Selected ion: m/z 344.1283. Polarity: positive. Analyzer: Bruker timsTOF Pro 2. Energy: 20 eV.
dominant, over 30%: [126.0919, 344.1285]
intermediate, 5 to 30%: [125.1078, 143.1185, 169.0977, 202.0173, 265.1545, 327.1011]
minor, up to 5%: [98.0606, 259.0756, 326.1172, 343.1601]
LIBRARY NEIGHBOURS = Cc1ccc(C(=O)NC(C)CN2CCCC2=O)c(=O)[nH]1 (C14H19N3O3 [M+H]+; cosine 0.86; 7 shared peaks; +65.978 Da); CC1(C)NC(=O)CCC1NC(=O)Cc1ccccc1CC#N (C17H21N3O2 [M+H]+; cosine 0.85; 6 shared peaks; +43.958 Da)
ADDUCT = [M+H]+
NEUTRAL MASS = 343.1202
CANDIDATE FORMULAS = C14H21N3O5S (+2.4 ppm), C19H18FNO4 (-2.8 ppm), C9H19ClF5N5O (+3.5 ppm), C13H22N5O2PS (-6.3 ppm), C20H14FN5 (-6.7 ppm); 68 CHNOPSFCl formulas within 10 ppm
FORMULA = C14H21N3O5S
FRAGMENTS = 327.1011 C14H19N2O5S+; 202.0173 C7H8NO4S+; 143.1185 C7H15N2O+; 126.0919 C7H12NO+; 125.1078 C7H13N2+
NAME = 2,5-dimethyl-N-[3-(2-oxopyrrolidin-1-yl)propyl]-4-sulfamoylfuran-3-carboxamide
SMILES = Cc1oc(C)c(S(N)(=O)=O)c1C(=O)NCCCN1CCCC1=O
